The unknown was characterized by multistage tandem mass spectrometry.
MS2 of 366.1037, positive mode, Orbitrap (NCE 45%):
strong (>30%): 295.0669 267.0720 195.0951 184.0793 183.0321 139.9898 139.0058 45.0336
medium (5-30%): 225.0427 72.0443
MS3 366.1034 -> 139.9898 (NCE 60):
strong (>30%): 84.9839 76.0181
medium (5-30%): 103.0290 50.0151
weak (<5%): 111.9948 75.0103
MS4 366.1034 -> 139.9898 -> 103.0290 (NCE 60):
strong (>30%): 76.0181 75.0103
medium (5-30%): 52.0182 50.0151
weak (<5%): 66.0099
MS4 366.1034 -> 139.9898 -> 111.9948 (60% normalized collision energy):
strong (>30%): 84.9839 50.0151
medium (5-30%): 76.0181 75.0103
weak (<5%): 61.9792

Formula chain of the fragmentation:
C17H21ClN3O2S+ -(C11H18N2OS)-> C6H3ClNO+ -(CO)-> C5H3ClN+
Ion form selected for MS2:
[M+H]+
Identify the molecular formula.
C17H20ClN3O2S
Any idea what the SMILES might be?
CC(C)(C)c1csc(C2CN(C(=O)c3ccncc3Cl)CCO2)n1
